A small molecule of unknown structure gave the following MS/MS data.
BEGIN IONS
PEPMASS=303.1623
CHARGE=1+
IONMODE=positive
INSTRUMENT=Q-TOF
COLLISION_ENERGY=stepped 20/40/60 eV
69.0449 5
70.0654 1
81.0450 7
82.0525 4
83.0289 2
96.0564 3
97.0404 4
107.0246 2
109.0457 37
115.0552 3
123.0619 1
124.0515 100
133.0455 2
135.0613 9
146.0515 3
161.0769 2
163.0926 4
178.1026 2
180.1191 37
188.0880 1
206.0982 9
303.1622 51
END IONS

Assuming [M+H]+, what neutral mass results? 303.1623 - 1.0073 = 302.1550 Da.
Searched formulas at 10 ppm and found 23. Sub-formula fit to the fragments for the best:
C13H20F2N4O2 -1.4 ppm, 92%
C16H19FN4O +2.4 ppm, 97%
C13H23FN4OS -8.7 ppm, 91%
With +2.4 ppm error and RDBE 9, C16H19FN4O fits the fragments better than the alternatives.
Identify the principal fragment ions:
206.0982 C12H13FNO+, loss of C4H7N3
180.1191 C11H15FN+, loss of C5H5N3O
135.0613 C9H8F+, loss of C7H12N4O
124.0515 C5H6N3O+, loss of C11H14FN
109.0457 C7H6F+, loss of C9H14N4O; fluorobenzyl
97.0404 C4H5N2O+, loss of C12H15FN2
82.0525 C4H6N2+, loss of C12H14FN2O
81.0450 C4H5N2+, loss of C12H15FN2O
69.0449 C3H5N2+, loss of C13H15FN2O
Proposed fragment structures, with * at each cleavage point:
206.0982 *C(=O)N1CCCC1Cc1ccc(F)cc1
180.1191 *N1CCCC1Cc1ccc(F)cc1
135.0613 *CC(*)Cc1ccc(F)cc1
124.0515 *C(=O)Nc1cnn(C)c1
Everything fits 2-[(4-fluorophenyl)methyl]-N-(1-methyl-1H-pyrazol-4-yl)pyrrolidine-1-carboxamide, C16H19FN4O, SMILES Cn1cc(NC(=O)N2CCCC2Cc2ccc(F)cc2)cn1.
